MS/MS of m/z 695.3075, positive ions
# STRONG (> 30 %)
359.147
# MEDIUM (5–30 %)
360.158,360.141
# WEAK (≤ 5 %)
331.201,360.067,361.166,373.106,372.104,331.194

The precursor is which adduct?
[2M+Na]+
Based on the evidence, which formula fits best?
C19H20N4O2
Instrument:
Bruker timsTOF Pro 2
Energy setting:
60 eV
Collision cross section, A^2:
257.3
